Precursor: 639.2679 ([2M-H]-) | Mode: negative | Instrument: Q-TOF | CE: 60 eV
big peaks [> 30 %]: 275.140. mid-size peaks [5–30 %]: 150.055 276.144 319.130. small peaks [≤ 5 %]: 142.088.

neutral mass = 320.1372
precursor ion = C32H39N4O10-
fragments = 319.130 C16H19N2O5-, 275.140 C15H19N2O3-, 150.055 C8H8NO2-
formula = C16H20N2O5
rdbe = 8
groups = carboxylic acid; amide; lactam; piperidine; furan
smiles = O=C(O)CC1CCCCN1C(=O)c1coc2c1C(=O)NCCC2
